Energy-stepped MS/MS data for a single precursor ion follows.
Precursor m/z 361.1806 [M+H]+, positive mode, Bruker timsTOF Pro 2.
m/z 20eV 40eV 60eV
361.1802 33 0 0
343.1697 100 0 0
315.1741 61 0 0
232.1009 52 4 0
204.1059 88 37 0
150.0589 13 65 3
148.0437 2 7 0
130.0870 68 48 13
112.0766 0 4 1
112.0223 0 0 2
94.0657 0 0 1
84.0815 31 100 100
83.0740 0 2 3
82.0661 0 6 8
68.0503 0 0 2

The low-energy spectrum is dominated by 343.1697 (C16H27N2O4S+), the high-energy spectrum by 84.0815 (C5H10N+).
- Elemental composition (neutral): C16H28N2O5S
- Write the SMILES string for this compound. C(=O)(O)C1CCCCN1C(=O)C1CCN(S(=O)(=O)CCCC)CC1
